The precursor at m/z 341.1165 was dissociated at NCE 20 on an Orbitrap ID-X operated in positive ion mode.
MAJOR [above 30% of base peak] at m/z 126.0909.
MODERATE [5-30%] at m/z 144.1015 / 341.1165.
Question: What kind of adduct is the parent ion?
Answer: [M+H]+
Question: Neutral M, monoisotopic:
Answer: 340.1093
Question: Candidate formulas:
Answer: C15H20N2O5S (-0.2 ppm), C14H26FO2PS2 (-1.1 ppm), C18H25ClS2 (+1.8 ppm), C10H21ClN6O3S (+2.3 ppm), C17H21ClO5 (+4.3 ppm); 43 CHNOPSFCl formulas within 5 ppm
Question: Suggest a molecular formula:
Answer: C15H20N2O5S
Question: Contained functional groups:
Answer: carboxylic acid; sulfone; urea; benzene ring; piperidine
Question: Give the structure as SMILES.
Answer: CS(=O)(=O)c1ccc(NC(=O)N2CCCC(CC(=O)O)C2)cc1
